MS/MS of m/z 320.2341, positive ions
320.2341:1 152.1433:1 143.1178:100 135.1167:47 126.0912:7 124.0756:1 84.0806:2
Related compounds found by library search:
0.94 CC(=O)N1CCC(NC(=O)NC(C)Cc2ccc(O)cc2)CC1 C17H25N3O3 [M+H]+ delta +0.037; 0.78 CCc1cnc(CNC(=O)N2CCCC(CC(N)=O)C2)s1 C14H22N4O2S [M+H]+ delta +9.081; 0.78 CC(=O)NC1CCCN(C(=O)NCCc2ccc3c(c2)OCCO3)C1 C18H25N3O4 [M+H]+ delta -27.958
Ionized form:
[M+H]+
Computed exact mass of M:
319.2260
Candidate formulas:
C11H29N9S (+0.5 ppm), C16H34NO3P (-2.5 ppm), C18H29N3O2 (+2.7 ppm), C17H34ClNO2 (-3.1 ppm); 5 CHNOPSFCl formulas within 5 ppm
Neutral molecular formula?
C18H29N3O2
Elemental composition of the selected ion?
C18H30N3O2+
Is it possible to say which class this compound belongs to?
N-acylpiperidines
Compound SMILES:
C1CN(C(C)=O)CCC1NC(=O)NC12CC3CC(CC(C3)C1)C2
Instrument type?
Orbitrap ID-X
Which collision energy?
NCE 20%
